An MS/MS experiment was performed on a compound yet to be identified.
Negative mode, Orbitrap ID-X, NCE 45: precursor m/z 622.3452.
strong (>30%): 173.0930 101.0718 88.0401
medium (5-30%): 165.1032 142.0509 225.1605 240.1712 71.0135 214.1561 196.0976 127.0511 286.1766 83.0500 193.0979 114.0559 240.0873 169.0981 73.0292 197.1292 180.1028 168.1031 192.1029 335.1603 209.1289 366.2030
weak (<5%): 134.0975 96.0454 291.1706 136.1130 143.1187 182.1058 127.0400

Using [M-H]-, the arithmetic 622.3452 + 1.0073 gives 623.3525 Da for M.
Even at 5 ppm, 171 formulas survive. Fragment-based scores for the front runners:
C25H50ClN9O7 +0.5 ppm, 100%
C24H50N9O8P +0.8 ppm, 100%
C30H49N5O9 -0.9 ppm, 100%
C29H44F3N9O3 +0.9 ppm, 100%
Tied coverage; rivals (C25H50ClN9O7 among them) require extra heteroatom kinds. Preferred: C30H49N5O9, -0.9 ppm, RDBE 9.
Main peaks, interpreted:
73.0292 C3H5O2-, loss of C27H43N5O7
71.0135 C3H3O2-, loss of C27H45N5O7
Pretty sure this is Destruxin D, C30H49N5O9, SMILES C12CCCN1C(=O)C(CC(C)C(=O)O)OC(=O)CCNC(=O)C(C)N(C)C(=O)C(C(C)C)N(C)C(=O)C(C(C)CC)NC2=O.
Which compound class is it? Peptidomimetics / Depsipeptides
Genus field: Metarhizium
